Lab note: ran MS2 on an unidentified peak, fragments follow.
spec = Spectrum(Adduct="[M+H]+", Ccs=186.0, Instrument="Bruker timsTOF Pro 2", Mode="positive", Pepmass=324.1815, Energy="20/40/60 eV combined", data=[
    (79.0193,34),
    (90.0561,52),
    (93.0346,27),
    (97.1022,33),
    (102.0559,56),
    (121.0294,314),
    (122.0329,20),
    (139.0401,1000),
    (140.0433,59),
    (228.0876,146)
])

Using [M+H]+, the arithmetic 324.1815 - 1.0073 gives 323.1742 Da for M.
Even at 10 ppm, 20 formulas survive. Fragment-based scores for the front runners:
C18H21N5O -1.2 ppm, 38%
C17H25NO5 +2.9 ppm, 95%
C15H27F2NO2S +3.6 ppm, 67%
C15H22FN5O2 -4.7 ppm, 87%
C16H26N3O2P -6.3 ppm, 87%
C17H25NO5 (+2.9 ppm, RDBE 6) gives the best fit to the product ions.
Going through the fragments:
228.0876 C10H14NO5+, loss of C7H12
139.0401 C7H7O3+, loss of C10H19NO2
121.0294 C7H5O2+, loss of C10H21NO3
102.0559 C4H8NO2+, loss of C13H18O3
97.1022 C7H13+, loss of C10H13NO5
90.0561 C3H8NO2+, loss of C14H18O3
79.0193 C5H3O+, loss of C12H23NO4
Formula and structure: C17H25NO5; Cc1oc(CN(C)C(=O)COC2CCCC(C)C2)cc1C(=O)O
